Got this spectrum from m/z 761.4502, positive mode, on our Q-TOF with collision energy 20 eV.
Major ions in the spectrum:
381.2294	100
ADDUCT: [2M+H]+
FORMULA: C22H28N4O2
FRAGMENTS: 381.2294 C22H29N4O2+
